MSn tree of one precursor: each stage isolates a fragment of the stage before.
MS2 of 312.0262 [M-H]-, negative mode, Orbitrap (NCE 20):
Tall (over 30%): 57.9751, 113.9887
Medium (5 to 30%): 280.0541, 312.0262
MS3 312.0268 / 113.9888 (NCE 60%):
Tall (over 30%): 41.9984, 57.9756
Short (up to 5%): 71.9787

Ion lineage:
C15H10N3OS2-, minus C12H8NS gives C3H2N2OS-
1. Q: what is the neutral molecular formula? C15H11N3OS2
2. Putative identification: 5-(10H-phenothiazin-10-ylmethyl)-1,3,4-oxadiazole-2(3H)-thione
3. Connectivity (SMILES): S=c1[nH]nc(CN2c3ccccc3Sc3ccccc32)o1
